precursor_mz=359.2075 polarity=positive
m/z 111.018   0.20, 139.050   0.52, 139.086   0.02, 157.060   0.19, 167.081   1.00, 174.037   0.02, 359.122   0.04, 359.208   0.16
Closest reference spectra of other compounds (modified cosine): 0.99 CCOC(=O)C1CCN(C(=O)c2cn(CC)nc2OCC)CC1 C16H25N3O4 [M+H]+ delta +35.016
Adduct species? [M+H]+
Formulas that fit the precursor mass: C19H26N4O3 (-0.7 ppm), C16H30ClF3N2O (+1.0 ppm), C12H32ClN6O2P (-3.0 ppm), C19H29ClF2N2 (+4.2 ppm); 23 CHNOPSFCl formulas within 5 ppm
What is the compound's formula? C19H26N4O3
Give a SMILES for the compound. CCOc1nn(CC)cc1C(=O)N1CCN(c2ccccc2OC)CC1
Instrument: Orbitrap ID-X
CE: NCE 20/30/60 merged
